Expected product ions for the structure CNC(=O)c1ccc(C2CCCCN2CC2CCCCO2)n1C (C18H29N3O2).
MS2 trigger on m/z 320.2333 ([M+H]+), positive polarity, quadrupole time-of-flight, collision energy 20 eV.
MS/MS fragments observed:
over 30% at m/z 205.134,320.234.
5 to 30% at m/z 289.192,148.113.
up to 5% at m/z 182.154,174.092,176.108,261.196.
Collision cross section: 176.5
